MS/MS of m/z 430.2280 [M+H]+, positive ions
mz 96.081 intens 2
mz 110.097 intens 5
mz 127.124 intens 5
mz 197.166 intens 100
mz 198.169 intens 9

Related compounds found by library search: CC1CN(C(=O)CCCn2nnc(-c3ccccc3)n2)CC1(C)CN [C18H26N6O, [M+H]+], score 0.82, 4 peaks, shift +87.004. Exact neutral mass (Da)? 429.2198. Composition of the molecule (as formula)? C22H31N5O2S. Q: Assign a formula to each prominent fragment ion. 197.166 C11H21N2O+; 127.124 C7H15N2+; 110.097 C7H12N+. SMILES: CCc1ccc(NC(=O)c2nnc(CN3CCCC(CNC(=O)C(C)C)C3)s2)cc1. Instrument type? Bruker timsTOF Pro 2. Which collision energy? 40 eV. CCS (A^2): 217.2.
